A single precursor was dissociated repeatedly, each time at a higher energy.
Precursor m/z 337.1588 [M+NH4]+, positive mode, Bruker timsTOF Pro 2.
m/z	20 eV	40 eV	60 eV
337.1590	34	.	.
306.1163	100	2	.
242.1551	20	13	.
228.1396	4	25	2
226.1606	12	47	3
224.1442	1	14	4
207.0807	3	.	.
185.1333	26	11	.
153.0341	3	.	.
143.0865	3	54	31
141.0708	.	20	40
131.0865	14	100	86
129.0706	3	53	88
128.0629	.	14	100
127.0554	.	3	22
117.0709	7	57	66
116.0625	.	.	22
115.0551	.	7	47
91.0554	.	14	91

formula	C12H16F3N5O2
smiles	CN1CC(C(=O)Nc2ccn(CC(N)=O)n2)C(C(F)(F)F)C1
